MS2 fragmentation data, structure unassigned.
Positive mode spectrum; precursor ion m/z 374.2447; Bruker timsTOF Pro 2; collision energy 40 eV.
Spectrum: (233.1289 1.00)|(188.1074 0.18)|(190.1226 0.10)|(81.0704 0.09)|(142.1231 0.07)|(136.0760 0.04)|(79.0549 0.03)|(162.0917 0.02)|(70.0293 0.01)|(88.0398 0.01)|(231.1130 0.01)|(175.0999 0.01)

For [M+H]+ the neutral molecule weighs 374.2447 - 1.0073 = 373.2374.
Formula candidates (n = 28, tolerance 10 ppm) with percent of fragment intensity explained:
C14H31N9OS +0.5 ppm, 87%
C12H33FN7O3P +2.1 ppm, 70%
C21H31N3O3 +2.4 ppm, 100%
C11H29F2N9O3 +3.4 ppm, 88%
C16H32ClN7O +4.7 ppm, 80%
Selected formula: C21H31N3O3 (error +2.4 ppm, RDBE 8).
Breaking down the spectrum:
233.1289 C13H17N2O2+, loss of C8H15NO
190.1226 C12H16NO+, loss of C9H16N2O2
188.1074 C12H14NO+, loss of C9H18N2O2
142.1231 C8H16NO+, loss of C13H16N2O2
136.0760 C8H10NO+, loss of C13H22N2O2
81.0704 C6H9+, loss of C15H23N3O3
Fragment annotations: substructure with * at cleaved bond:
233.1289 *C(=O)NCC1CCN(c2cccc(OC)c2)C1
190.1226 *CC1CCN(c2cccc(OC)c2)C1
188.1074 *CC1CCN(c2cccc(OC)c2)C1
142.1231 *N1CCOCC2(CCC2)C1
With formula C21H31N3O3, the structure that explains the spectrum is COc1cccc(N2CCC(CNC(=O)N3CCOCC4(CCC4)C3)C2)c1.
